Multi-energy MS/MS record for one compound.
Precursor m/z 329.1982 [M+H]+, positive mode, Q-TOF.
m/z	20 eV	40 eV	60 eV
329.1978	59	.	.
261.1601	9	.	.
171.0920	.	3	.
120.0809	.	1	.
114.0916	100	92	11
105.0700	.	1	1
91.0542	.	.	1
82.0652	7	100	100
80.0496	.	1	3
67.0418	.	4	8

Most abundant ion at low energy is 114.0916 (C6H12NO+); at high energy it is 82.0652 (C5H8N+).
- Peak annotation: 114.0916 C6H12NO+, 82.0652 C5H8N+
- Suggest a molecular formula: C18H24N4O2
- Proper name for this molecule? (2S,4S)-4-methoxy-1-methyl-N-({2-[(1H-pyrazol-1-yl)methyl]phenyl}methyl)pyrrolidine-2-carboxamide
- What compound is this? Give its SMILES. COC1CC(C(=O)NCc2ccccc2Cn2cccn2)N(C)C1
